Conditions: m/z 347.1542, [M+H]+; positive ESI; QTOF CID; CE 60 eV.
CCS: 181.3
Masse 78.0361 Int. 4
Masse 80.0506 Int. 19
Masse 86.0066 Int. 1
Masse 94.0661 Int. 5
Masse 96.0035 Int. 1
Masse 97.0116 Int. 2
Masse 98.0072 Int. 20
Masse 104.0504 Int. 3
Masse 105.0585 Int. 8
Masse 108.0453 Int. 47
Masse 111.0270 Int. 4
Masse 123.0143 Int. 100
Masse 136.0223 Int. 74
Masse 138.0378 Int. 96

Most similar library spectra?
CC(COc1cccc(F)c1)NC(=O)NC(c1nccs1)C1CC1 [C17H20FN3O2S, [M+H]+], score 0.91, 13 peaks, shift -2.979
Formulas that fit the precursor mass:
C12H25F3N4S2 (-1.0 ppm), C17H22N4O2S (+1.7 ppm), C22H22N2S (-10.0 ppm); 70 CHNOPSFCl formulas within 10 ppm
Elemental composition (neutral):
C17H22N4O2S
Please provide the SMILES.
CC(C)Oc1ncccc1CNC(=O)NC(c1nccs1)C1CC1
